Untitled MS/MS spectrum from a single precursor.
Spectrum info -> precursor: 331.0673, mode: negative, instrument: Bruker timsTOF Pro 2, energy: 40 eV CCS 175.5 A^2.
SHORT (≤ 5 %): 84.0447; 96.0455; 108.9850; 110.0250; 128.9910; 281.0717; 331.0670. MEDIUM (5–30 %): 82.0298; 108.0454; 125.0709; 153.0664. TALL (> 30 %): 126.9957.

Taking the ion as [M-H]-, the neutral mass is 331.0673 + 1.0073 = 332.0746 Da.
Elemental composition C14H15ClF2N2O3 (+2.0 ppm, RDBE 7), picked from 87 formulas within 10 ppm.
Explained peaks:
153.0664 C7H9N2O2-, loss of C7H5ClF2O
126.9957 C6H4ClO-, loss of C8H10F2N2O2
125.0709 C6H9N2O-, loss of C8H5ClF2O2
108.0454 C6H6NO-, loss of C8H8ClF2NO2
84.0447 C4H6NO-, loss of C10H8ClF2NO2
82.0298 C4H4NO-, loss of C10H10ClF2NO2
The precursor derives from 3-chloro-4-(difluoromethoxy)-N-(7-oxoazepan-4-yl)benzamide (C14H15ClF2N2O3), SMILES FC(F)Oc1ccc(C(=O)NC2CCNC(=O)CC2)cc1Cl.
